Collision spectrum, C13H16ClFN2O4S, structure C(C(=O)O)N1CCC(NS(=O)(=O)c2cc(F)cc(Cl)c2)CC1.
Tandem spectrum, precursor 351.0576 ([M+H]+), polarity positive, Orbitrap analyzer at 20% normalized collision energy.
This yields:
30-100%: 142.0860 [C7H12NO2+], 351.0573 [C13H17ClFN2O4S+]. 5-30%: 88.0390 [C3H6NO2+], 305.0523 [C12H15ClFN2O2S+]. 0-5%: 96.0805 [C6H10N+], 114.0911 [C6H12NO+].
